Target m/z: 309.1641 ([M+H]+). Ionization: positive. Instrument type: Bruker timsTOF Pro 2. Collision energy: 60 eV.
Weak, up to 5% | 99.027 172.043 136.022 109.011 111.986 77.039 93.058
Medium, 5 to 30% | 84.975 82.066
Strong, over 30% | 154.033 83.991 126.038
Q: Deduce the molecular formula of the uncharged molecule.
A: C16H24N2O2S
Q: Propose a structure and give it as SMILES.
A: CC(C)c1nc(C(=O)N2CCC(C3CCCO3)CC2)cs1
Q: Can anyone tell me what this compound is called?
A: 4-(oxolan-2-yl)-1-[2-(propan-2-yl)-1,3-thiazole-4-carbonyl]piperidine
